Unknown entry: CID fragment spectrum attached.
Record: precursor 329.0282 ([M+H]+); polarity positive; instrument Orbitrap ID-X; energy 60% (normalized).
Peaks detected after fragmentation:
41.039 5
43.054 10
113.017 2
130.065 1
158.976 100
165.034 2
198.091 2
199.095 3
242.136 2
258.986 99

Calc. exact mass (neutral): 328.0204
State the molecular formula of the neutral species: C14H14Cl2N2OS
Can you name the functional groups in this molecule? amide, benzene ring, thiazole, aryl chloride
Candidate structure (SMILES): c1ccc(Cc2cnc(NC(=O)C(C)C)s2)c(Cl)c1Cl
